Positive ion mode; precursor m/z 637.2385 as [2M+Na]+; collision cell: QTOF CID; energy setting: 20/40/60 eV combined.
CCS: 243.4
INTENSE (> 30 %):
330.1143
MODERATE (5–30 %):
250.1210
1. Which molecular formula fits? C16H21NO3S
2. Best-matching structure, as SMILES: N1(C(=O)C(C)(C)S(C)(=O)=O)Cc2ccccc2C2(CC2)C1
